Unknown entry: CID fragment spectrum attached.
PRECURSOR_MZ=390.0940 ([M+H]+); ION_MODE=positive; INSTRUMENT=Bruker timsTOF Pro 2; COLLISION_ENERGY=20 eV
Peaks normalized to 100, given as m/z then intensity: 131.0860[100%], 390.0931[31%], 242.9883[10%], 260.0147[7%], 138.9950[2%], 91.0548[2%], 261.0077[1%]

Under [M+H]+, neutral M equals 390.0940 - 1.0073 = 389.0867 Da.
Note: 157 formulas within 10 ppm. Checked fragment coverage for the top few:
C18H19N3O3S2 -0.2 ppm, 99%
C16H13F2N7OS -0.8 ppm, 100%
C14H16FN3O9 -0.9 ppm, 99%
C10H12F5N7O4 -0.9 ppm, 99%
C20H20ClNO3S +3.8 ppm, 99%
Equal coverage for C20H20ClNO3S and C16H13F2N7OS in the MS/MS; the formula we report is C20H20ClNO3S (+3.8 ppm, RDBE 11).
Reading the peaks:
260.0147 C10H11ClNO3S+, loss of C10H10
242.9883 C10H8ClO3S+, loss of C10H13N
131.0860 C10H11+, loss of C10H10ClNO3S
Structural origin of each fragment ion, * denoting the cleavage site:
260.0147 *NC(=O)C1(S(=O)(=O)c2ccc(Cl)cc2)CC1
242.9883 *C(=O)C1(S(=O)(=O)c2ccc(Cl)cc2)CC1
131.0860 *CC1CCc2ccccc21
Confirmed: O=C(NCC1CCc2ccccc21)C1(S(=O)(=O)c2ccc(Cl)cc2)CC1 (C20H20ClNO3S).
